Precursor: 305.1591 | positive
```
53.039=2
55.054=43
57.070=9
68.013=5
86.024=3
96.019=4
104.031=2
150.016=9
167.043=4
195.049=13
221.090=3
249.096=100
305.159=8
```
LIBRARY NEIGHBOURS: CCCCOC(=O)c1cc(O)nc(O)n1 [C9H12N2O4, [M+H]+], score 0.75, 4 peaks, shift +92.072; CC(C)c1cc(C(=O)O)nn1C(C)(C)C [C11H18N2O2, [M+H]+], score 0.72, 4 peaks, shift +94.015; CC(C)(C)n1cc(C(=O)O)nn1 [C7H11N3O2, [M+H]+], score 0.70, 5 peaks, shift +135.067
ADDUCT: [M+H]+
CANDIDATE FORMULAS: C13H19F3N4O (+2.4 ppm), C11H16N10O (+3.2 ppm), C15H25FO3S (+3.2 ppm), C15H28O2S2 (-4.1 ppm), C13H22F2N4S (-4.9 ppm); 13 CHNOPSFCl formulas within 5 ppm
FORMULA: C13H19F3N4O
FRAGMENTS: 249.096 C9H12F3N4O+; 195.049 C5H6F3N4O+; 55.054 C4H7+
DIAGNOSTIC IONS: 57.070 = butyl cation
NAME: 1-tert-butyl-N-cyclobutyl-N-(2,2,2-trifluoroethyl)-1H-1,2,3-triazole-4-carboxamide
SMILES: CC(C)(C)n1cc(C(=O)N(CC(F)(F)F)C2CCC2)nn1
INSTRUMENT: Orbitrap ID-X
COLLISION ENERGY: merged NCE 15/20/60
